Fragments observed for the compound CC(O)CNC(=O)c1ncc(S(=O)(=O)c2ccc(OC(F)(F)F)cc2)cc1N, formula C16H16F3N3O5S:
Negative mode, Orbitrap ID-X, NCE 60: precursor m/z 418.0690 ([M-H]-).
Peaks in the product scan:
M/Z & RA \\
80.0375 & 3.3 \\
84.9902 & 100.0 \\
92.0376 & 5.7 \\
108.0325 & 16.2 \\
155.9995 & 3.2 \\
177.0165 & 2.5 \\
224.9833 & 56.2 \\
317.0208 & 3.4 \\
